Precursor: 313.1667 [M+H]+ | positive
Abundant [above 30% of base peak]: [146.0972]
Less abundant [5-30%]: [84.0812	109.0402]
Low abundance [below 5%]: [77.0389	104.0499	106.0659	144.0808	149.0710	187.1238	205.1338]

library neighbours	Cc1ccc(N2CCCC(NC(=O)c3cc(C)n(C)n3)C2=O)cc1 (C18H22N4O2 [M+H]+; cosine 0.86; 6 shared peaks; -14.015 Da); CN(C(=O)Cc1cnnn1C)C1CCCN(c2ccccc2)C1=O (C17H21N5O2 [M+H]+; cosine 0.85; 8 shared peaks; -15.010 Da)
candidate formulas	C10H20N10S (+0.4 ppm), C14H29FO2S2 (+0.4 ppm), C17H20N4O2 (+2.6 ppm); 31 CHNOPSFCl formulas within 10 ppm
formula	C17H20N4O2
fragments	146.0972 C10H12N+, 109.0402 C5H5N2O+, 106.0659 C7H8N+, 104.0499 C7H6N+, 84.0812 C5H10N+
rdbe	10
smiles	Cc1cc(C(=O)N(C)C2CCCN(c3ccccc3)C2=O)[nH]n1
instrument	Bruker timsTOF Pro 2
collision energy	40 eV
ccs	174.6
